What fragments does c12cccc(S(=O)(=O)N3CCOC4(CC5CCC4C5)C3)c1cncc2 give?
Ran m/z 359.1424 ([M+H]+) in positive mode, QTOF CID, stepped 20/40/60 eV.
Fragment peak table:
m/z (Th), Abundance [%]
359.144, 100
129.058, 35
167.131, 20
138.092, 13
166.123, 12
210.023, 9
136.113, 7
128.050, 7
79.055, 6
253.065, 5
164.107, 5
194.027, 4
146.061, 4
107.086, 3
103.055, 2
77.039, 2
